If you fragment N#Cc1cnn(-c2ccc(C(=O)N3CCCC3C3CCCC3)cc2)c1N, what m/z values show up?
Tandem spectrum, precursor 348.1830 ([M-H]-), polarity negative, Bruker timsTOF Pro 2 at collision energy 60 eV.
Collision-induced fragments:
64.0075 [8]
90.0102 [100]
116.0384 [13]
182.0604 [8]
